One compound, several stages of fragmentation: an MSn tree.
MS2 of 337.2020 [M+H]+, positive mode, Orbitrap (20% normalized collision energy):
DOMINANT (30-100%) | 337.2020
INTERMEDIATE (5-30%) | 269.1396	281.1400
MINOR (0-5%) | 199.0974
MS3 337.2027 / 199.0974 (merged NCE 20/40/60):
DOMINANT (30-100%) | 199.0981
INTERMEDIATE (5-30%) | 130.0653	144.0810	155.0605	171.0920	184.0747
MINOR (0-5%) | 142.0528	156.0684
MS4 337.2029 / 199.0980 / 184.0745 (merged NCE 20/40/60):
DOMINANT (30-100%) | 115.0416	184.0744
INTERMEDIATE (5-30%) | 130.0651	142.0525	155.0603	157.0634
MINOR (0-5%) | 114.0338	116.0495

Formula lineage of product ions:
C20H25N4O+, minus C9H14O gives C11H11N4+, minus CH3 gives C10H8N4+
formula	C20H24N4O
class	Quinolines and derivatives / Aminoquinolines and derivatives
smiles	CCCc1nc(-c2cc3ccc(C)cc3nc2NC2CCCC2)no1
